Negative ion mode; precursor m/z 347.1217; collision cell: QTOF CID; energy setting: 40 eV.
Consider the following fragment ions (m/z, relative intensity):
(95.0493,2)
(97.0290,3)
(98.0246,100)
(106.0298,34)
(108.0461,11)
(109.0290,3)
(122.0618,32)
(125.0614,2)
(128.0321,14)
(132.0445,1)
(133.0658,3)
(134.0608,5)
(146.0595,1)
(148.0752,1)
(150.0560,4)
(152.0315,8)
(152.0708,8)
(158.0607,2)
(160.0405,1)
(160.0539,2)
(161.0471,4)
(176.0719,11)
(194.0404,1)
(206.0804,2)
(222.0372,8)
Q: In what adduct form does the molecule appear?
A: [M-H]-
Q: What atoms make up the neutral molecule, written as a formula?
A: C18H18F2N2O3
Q: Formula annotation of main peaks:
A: 222.0372 C11H6F2NO2-; 176.0719 C10H10NO2-; 152.0708 C8H10NO2-; 152.0315 C8H4F2N-; 134.0608 C8H8NO-; 128.0321 C6H4F2N-; 106.0298 C6H4NO-; 98.0246 C4H4NO2-
Q: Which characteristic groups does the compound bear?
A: amide; lactam; benzene ring; aryl fluoride; alkyne
Q: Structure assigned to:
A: 1-(3,4-difluorophenyl)-5-oxo-N-[1-(oxolan-2-yl)prop-2-yn-1-yl]pyrrolidine-3-carboxamide
Q: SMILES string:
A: C#CC(NC(=O)C1CC(=O)N(c2ccc(F)c(F)c2)C1)C1CCCO1
